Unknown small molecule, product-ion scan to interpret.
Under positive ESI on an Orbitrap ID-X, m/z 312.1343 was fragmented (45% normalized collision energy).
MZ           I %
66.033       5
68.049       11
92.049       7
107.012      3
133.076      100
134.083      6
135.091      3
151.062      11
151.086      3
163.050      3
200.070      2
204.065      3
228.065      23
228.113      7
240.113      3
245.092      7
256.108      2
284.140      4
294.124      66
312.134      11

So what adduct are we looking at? [M+H]+. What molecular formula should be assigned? C17H17N3O3. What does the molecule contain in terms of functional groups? amide, benzene ring, pyrimidine. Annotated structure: Cc1cc(C(=O)Nc2ccc3c(c2)OCCO3)nc(C2CC2)n1. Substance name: 2-Cyclopropyl-N-(2,3-dihydro-1,4-benzodioxin-6-yl)-6-methylpyrimidine-4-carboxamide.
